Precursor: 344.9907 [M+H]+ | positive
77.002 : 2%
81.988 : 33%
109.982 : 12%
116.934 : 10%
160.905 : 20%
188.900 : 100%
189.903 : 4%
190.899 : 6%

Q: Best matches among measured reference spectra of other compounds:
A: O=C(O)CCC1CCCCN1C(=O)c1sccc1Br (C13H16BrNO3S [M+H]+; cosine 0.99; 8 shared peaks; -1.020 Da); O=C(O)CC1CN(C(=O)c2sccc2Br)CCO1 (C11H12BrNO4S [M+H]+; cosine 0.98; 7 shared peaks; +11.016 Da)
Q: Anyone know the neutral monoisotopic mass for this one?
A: 343.9830
Q: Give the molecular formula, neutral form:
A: C12H13BrN2O3S
Q: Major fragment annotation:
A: 188.900 C5H2BrOS+; 160.905 C4H2BrS+; 109.982 C5H2OS+; 81.988 C4H2S+
Q: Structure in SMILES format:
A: CC(C)N1C(=O)CC(NC(=O)c2sccc2Br)C1=O
Q: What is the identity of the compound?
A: 3-bromo-N-[2,5-dioxo-1-(propan-2-yl)pyrrolidin-3-yl]thiophene-2-carboxamide
Q: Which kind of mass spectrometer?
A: Bruker timsTOF Pro 2
Q: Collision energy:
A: 60 eV
Q: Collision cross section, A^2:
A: 165.8
